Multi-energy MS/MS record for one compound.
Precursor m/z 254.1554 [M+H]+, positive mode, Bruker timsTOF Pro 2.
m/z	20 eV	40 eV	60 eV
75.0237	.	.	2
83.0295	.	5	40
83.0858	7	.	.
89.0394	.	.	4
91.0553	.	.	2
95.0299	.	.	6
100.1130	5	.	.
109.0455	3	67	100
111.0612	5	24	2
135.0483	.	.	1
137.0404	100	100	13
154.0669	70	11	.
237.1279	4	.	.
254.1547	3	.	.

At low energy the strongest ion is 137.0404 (C8H6FO+), but at high energy 109.0455 (C7H6F+) outgrows it.
- Interpreted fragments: 154.0669 C8H9FNO+, 137.0404 C8H6FO+, 111.0612 C7H8F+, 109.0455 C7H6F+
- Which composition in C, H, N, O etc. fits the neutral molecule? C14H20FNO2
- Best-matching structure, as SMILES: CCCC(C)(CO)NC(=O)c1ccc(F)cc1C
- What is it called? 4-fluoro-N-(1-hydroxy-2-methylpentan-2-yl)-2-methylbenzamide
